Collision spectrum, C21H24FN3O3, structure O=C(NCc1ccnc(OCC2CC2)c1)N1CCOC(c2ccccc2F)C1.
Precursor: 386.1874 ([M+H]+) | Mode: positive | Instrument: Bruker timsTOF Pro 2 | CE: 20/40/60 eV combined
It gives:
m/z (Th) & rel_int \\
109.046 & 0.08 \\
137.066 & 0.06 \\
138.072 & 0.08 \\
151.051 & 0.19 \\
164.088 & 0.15 \\
182.098 & 0.77 \\
332.142 & 1.00 \\
386.188 & 0.41 \\
Collision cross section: 196.5
